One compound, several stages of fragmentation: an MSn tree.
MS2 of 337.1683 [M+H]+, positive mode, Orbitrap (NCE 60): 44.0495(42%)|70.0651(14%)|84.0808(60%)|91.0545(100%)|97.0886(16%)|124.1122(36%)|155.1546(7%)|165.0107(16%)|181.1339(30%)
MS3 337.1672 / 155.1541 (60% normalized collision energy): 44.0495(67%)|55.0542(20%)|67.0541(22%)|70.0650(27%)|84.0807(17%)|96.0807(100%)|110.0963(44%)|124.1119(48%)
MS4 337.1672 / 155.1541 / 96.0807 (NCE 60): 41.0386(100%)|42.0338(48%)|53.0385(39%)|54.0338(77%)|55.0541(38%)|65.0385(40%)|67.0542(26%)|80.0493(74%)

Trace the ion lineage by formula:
C18H26ClN2O2+, minus C9H7ClO2 gives C9H19N2+, minus C3H9N gives C6H10N+
1. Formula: C18H25ClN2O2
2. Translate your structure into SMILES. CN1CCCC1C1CCCN1C(=O)CC(O)c1ccc(Cl)cc1
